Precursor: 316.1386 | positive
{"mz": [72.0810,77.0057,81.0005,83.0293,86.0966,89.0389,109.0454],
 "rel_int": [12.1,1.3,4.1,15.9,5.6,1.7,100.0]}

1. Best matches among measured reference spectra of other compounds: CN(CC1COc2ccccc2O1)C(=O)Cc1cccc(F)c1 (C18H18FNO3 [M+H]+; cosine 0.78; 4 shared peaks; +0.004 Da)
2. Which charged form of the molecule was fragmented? [M+H]+
3. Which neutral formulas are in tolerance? C8H22FN7OS2 (+0.6 ppm), C10H26ClN5S2 (-1.6 ppm), C15H22FNO3S (+2.8 ppm), C10H23ClFN5OS (+5.5 ppm), C9H23Cl2N7O (-8.9 ppm); 36 CHNOPSFCl formulas within 10 ppm
4. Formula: C15H22FNO3S
5. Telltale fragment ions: 109.0454 = fluorobenzyl
6. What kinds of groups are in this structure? amide, sulfone, benzene ring, aryl fluoride
7. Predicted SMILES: CCN(C(=O)Cc1cccc(F)c1)C(C)CS(=O)(=O)CC
8. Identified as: N-[1-(ethanesulfonyl)propan-2-yl]-N-ethyl-2-(3-fluorophenyl)acetamide
9. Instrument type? Bruker timsTOF Pro 2
10. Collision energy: 60 eV
11. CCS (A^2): 168.7
